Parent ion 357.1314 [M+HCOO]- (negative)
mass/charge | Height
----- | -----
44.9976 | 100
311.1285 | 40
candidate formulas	C7H17F5N6O2 (-0.4 ppm), C15H16N6O2 (-0.9 ppm), C12H25FN2O2S2 (-3.0 ppm); 20 CHNOPSFCl formulas within 5 ppm
formula	C15H16N6O2
smiles	C1(n2cc(-c3ccccc3)nn2)CN(C(=O)N2CCNC2=O)C1
instrument	Orbitrap ID-X
collision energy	20% (normalized)
